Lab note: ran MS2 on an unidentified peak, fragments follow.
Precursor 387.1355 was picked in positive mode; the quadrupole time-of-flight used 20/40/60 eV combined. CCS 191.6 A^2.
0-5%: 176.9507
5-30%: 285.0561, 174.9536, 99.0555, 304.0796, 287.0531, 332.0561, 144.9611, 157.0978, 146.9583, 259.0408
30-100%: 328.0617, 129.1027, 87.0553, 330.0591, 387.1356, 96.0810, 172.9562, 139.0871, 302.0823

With [M+H]+ as the ion type, we get M = 387.1355 - 1.0073 = 386.1282.
Of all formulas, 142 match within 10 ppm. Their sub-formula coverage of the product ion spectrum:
C17H24Cl2N4O2 +1.5 ppm, 77%
C16H24ClN4O3P +2.0 ppm, 77%
C16H18N8O2S +2.3 ppm, 69%
Tie-break: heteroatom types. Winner C17H24Cl2N4O2 (+1.5 ppm, RDBE 7); runner-up C16H24ClN4O3P needs more element kinds.
MS2 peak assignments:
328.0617 C14H16Cl2N3O2+, loss of C3H9N
302.0823 C13H18Cl2N3O+, loss of C4H7NO
285.0561 C13H15Cl2N2O+, loss of C4H10N2O
172.9562 C7H3Cl2O+, loss of C10H22N4O
139.0871 C7H11N2O+, loss of C10H14Cl2N2O
129.1027 C6H13N2O+, loss of C11H12Cl2N2O
99.0555 C4H7N2O+, loss of C13H18Cl2N2O
96.0810 C6H10N+, loss of C11H15Cl2N3O2
87.0553 C3H7N2O+, loss of C14H18Cl2N2O
Final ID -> CC(C)NC(=O)NCCN1CCC(NC(=O)c2cc(Cl)cc(Cl)c2)C1 | C17H24Cl2N4O2
